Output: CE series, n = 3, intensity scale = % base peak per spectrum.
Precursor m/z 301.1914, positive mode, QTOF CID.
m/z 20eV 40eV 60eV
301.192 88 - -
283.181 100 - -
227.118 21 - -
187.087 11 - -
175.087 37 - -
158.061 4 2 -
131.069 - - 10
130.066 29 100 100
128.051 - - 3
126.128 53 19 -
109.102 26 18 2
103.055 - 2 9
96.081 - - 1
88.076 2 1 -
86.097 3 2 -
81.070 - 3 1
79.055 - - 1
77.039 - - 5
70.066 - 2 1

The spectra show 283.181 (C18H23N2O+) as the strongest signal at low energy, with 130.066 (C9H8N+) taking its place at high energy.
adduct: [M+H]+
fragments: 283.181 C18H23N2O+, 227.118 C14H15N2O+, 187.087 C11H11N2O+, 175.087 C10H11N2O+, 130.066 C9H8N+, 126.128 C8H16N+, 109.102 C8H13+
formula: C18H24N2O2
smiles: CC1(C)CC(NC(=O)Cc2c[nH]c3ccccc23)C(C)(C)O1
